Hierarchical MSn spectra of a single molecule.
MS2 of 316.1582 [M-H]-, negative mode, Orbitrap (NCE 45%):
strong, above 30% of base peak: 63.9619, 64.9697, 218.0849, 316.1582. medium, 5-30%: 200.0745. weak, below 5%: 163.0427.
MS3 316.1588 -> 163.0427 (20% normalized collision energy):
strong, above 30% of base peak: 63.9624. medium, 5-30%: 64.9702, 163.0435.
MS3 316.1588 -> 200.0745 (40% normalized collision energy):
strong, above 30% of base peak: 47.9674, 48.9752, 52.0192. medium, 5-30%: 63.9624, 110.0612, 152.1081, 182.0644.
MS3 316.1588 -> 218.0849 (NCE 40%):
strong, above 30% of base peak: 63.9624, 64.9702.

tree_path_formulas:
C15H26NO4S- -(C9H15NO)-> C6H11O3S-
C15H26NO4S- -(C6H12O2)-> C9H14NO2S-
C15H26NO4S- -(C6H10O)-> C9H16NO3S-
FORMULA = C15H27NO4S
SMILES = O=S(=O)(CCC1CCOC1)NC1CCCC12CCOCC2
